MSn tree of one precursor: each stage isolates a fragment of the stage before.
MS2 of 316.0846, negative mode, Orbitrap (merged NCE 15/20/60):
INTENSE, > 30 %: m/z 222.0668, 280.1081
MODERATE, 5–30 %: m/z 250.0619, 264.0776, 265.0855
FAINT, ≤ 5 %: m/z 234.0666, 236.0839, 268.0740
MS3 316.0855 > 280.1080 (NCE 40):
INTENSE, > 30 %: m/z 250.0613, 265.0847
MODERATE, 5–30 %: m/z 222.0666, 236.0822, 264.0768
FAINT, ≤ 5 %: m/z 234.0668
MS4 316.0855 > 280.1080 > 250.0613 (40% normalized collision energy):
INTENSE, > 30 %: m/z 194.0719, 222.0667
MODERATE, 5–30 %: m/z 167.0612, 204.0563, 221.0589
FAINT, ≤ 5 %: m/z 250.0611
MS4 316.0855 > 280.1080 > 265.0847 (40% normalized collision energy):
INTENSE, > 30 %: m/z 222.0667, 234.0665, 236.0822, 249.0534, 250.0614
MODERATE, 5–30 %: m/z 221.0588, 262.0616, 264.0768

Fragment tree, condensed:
C16H15ClN3O2- -(ClH)-> C16H14N3O2- -(C2H6)-> C14H8N3O2-
C16H15ClN3O2- -(ClH)-> C16H14N3O2- -(CH3)-> C15H11N3O2-
Q: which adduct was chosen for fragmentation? [M+Cl]-. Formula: C16H15N3O2. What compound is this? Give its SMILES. COc1cc2ncnc(Nc3ccccc3)c2cc1OC.
